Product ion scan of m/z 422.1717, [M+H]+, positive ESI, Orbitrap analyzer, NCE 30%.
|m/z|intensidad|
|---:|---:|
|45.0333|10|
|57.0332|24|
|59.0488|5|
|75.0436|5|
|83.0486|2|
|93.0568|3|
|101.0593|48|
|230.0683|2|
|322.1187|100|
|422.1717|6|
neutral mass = 421.1638
candidate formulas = C16H29ClN5O4P (-0.3 ppm), C12H28FN5O8S (+0.4 ppm), C23H23N3O5 (+1.5 ppm), C15H33ClFN3O3S2 (+2.0 ppm), C13H21F2N9O5 (+2.5 ppm); 74 CHNOPSFCl formulas within 5 ppm
formula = C23H23N3O5
precursor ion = C23H24N3O5+
smiles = c1cccc(COc2ccc3c(c2)CCn2c-3cc(OCC3COCCO3)nc2=O)n1
name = GPR84 antagonist 8
